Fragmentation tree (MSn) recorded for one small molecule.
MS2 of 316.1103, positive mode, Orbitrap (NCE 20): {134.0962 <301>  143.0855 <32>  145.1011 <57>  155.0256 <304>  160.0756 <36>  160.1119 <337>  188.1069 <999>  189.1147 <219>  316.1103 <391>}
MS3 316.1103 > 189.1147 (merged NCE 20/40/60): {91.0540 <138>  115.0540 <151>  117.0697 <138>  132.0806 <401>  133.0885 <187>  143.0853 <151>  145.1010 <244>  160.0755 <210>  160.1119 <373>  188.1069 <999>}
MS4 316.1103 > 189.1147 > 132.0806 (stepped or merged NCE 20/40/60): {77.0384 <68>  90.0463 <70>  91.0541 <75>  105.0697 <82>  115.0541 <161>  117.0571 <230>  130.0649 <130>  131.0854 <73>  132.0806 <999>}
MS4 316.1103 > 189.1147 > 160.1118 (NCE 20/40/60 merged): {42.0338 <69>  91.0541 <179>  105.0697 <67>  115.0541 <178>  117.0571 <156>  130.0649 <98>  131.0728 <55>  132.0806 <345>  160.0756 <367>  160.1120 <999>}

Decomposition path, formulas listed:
C18H19ClNO2+ -(C6H4ClO)-> C12H15NO+ -(C3H5O)-> C9H10N+
C18H19ClNO2+ -(C6H4ClO)-> C12H15NO+ -(CHO)-> C11H14N+
{"adduct": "[M+H]+", "formula": "C18H18ClNO2", "smiles": "C1CCc2ccc(NC(=O)C(C)Oc3ccccc3Cl)cc21", "name": "2-(2-chlorophenoxy)-N-(2,3-dihydro-1H-inden-5-yl)propanamide"}
